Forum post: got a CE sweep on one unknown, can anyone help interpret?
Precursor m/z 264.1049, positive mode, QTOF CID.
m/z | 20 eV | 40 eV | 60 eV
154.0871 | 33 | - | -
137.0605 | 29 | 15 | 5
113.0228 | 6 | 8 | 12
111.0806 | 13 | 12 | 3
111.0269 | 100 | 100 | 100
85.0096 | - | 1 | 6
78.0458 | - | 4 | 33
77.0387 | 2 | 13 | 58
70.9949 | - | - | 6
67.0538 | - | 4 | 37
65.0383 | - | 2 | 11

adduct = [M+H]+
fragments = 154.0871 C8H12NO2+, 137.0605 C8H9O2+, 111.0806 C7H11O+, 111.0269 C6H7S+, 78.0458 C6H6+, 77.0387 C6H5+, 67.0538 C5H7+, 65.0383 C5H5+
formula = C14H17NO2S
smiles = Cc1oc(C)c(C(=O)NC(C)c2cccs2)c1C
